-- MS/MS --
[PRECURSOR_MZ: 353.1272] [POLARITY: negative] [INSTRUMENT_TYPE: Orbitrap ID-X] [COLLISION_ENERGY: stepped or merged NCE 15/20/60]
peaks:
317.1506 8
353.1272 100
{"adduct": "[M+Cl]-", "neutral_mass": "318.1580", "formula": "C17H22N2O4", "fragments": "317.1506 C17H21N2O4-", "smiles": "O=C(NC1(CO)CCOCC1)c1cccc(N2CCCC2=O)c1"}
